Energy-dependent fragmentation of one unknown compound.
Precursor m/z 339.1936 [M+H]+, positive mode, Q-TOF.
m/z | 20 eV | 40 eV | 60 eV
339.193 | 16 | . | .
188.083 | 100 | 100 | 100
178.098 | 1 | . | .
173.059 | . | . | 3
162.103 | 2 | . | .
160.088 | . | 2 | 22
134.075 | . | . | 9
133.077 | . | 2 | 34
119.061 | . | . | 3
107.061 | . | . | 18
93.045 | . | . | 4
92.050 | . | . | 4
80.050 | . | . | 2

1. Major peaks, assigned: 188.083 C10H10N3O+, 160.088 C9H10N3+, 133.077 C8H9N2+, 107.061 C6H7N2+
2. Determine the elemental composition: C18H22N6O
3. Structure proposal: c1cn[nH]c1C1CCCN(C(=O)c2c(C)nn3c(C)cc(C)nc23)C1
4. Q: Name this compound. 3-(1H-pyrazol-5-yl)-1-{2,5,7-trimethylpyrazolo[1,5-a]pyrimidine-3-carbonyl}piperidine
